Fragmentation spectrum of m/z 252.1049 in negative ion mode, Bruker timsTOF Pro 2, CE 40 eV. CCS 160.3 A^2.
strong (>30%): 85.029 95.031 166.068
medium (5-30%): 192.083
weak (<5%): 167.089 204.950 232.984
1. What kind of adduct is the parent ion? [M-H]-
2. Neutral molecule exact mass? 253.1114
3. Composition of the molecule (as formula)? C13H16FNO3
4. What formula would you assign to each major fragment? 192.083 C11H11FNO-; 166.068 C9H9FNO-; 95.031 C6H4F-; 85.029 C4H5O2-
5. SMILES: CCc1ccc(F)cc1C(=O)NC(C)CC(=O)O
6. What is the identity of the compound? 3-[(2-ethyl-5-fluorophenyl)formamido]butanoic acid
